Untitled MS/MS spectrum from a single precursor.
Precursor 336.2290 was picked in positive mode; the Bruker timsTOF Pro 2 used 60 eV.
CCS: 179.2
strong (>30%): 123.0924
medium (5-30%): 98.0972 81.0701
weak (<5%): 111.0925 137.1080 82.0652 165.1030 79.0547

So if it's [M+H]+, the molecule itself is 336.2290 - 1.0073 = 335.2217 Da.
16 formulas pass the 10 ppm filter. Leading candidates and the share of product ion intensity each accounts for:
C11H29N9OS +0.4 ppm, 99%
C18H29N3O3 +2.5 ppm, 100%
C16H26FN7 -4.9 ppm, 100%
Fragment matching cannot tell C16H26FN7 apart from C18H29N3O3; the correct formula is C18H29N3O3 (+2.5 ppm, RDBE 6).
So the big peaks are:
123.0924 C7H11N2+, loss of C11H19NO3
111.0925 C6H11N2+, loss of C12H19NO3
98.0972 C6H12N+, loss of C12H18N2O3
81.0701 C6H9+, loss of C12H21N3O3
Solution: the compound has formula C18H29N3O3 and SMILES CCOC(=O)C1(NC(=O)CCc2c(C)nn(C)c2C)CCCCC1.
